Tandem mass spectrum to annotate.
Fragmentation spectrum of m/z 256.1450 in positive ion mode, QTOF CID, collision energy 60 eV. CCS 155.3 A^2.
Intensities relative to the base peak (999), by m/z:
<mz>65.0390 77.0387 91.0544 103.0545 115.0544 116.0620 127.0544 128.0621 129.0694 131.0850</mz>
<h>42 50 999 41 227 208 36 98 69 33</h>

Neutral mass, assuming [M+H]+: 256.1450 - 1.0073 = 255.1377 Da.
11 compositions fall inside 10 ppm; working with C15H17N3O (+2.2 ppm; RDBE 9).
Top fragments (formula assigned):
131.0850 C10H11+, loss of C5H7N3O
129.0694 C10H9+, loss of C5H9N3O
128.0621 C10H8+, loss of C5H10N3O
127.0544 C10H7+, loss of C5H11N3O
116.0620 C9H8+, loss of C6H10N3O
115.0544 C9H7+, loss of C6H11N3O
103.0545 C8H7+, loss of C7H11N3O
91.0544 C7H7+, loss of C8H11N3O; benzyl/tropylium
77.0387 C6H5+, loss of C9H13N3O; phenyl
Assign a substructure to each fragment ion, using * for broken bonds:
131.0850 *CCCC(*)c1ccccc1
129.0694 *CCCC(*)c1ccccc1
116.0620 *CCC(*)c1ccccc1
115.0544 *CCC(*)c1ccccc1
Identified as c1ccc(C2CCCN2c2nc(C3CC3)no2)cc1 (molecular formula C15H17N3O).
